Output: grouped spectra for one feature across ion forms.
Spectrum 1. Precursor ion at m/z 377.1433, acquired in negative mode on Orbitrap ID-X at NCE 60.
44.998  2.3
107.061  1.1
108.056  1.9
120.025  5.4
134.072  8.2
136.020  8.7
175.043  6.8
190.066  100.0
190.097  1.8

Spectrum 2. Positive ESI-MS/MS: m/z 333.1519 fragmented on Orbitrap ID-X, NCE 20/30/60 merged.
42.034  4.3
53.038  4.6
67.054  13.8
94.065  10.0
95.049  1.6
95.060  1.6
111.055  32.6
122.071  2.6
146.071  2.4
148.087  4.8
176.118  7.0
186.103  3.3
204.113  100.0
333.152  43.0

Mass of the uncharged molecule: 332.1451 from 377.1433 as [M+HCOO]-; 332.1446 from 333.1519 as [M+H]+.
- Composition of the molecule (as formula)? C17H18F2N4O
- Which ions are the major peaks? from the [M+H]+ precursor, 204.113 C11H14N3O+; 176.118 C10H14N3+; 148.087 C8H10N3+; 94.065 C6H8N+; 67.054 C5H7+
- Write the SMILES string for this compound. Cc1ccc(N2CCCC(C(=O)Nc3ccc(F)cc3F)C2)nn1
- Structure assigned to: N-(2,4-difluorophenyl)-1-(6-methylpyridazin-3-yl)piperidine-3-carboxamide
